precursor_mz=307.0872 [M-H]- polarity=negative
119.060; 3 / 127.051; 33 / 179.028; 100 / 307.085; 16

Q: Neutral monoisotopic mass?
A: 308.0943
Q: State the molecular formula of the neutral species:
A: C13H16N4O3S
Q: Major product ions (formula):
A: 179.028 C8H7N2OS-; 127.051 C5H7N2O2-
Q: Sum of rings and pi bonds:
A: 8
Q: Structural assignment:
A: N(CCNC(C)=O)C(=O)c1sc2ncn(C)c(=O)c2c1C
Q: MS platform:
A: Bruker timsTOF Pro 2
Q: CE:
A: 20 eV
Q: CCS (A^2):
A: 174.7
